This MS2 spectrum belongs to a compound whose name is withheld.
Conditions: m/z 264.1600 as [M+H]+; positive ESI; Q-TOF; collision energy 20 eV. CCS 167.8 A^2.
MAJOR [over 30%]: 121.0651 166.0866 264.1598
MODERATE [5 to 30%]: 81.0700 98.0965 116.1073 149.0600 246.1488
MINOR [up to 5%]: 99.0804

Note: [M+H]+ assumed; M = 264.1600 - 1.0073 = 263.1527 Da.
A 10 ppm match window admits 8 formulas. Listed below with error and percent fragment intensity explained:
C15H21NO3 +2.2 ppm, 100%
C10H22ClN5O +5.5 ppm, 60%
C9H22N5O2P +6.1 ppm, 19%
C8H18FN7O2 +8.1 ppm, 57%
Taking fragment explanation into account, C15H21NO3 ranks highest (+2.2 ppm; RDBE 6).
Taking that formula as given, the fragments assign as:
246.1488 C15H20NO2+, loss of water (H2O)
166.0866 C9H12NO2+, loss of C6H10O
149.0600 C9H9O2+, loss of C6H13NO
121.0651 C8H9O+, loss of C7H13NO2
116.1073 C6H14NO+, loss of C9H8O2
98.0965 C6H12N+, loss of C9H10O3
81.0700 C6H9+, loss of C9H13NO3
Substructures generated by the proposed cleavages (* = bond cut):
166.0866 *NC(=O)Cc1ccc(C)c(O)c1
149.0600 *C(=O)Cc1ccc(C)c(O)c1
121.0651 *Cc1ccc(C)c(O)c1
116.1073 *NC1CCC(O)CC1
Matched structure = 2-(3-hydroxy-4-methylphenyl)-N-[(1r,4r)-4-hydroxycyclohexyl]acetamide, C15H21NO3, Cc1ccc(CC(=O)NC2CCC(O)CC2)cc1O
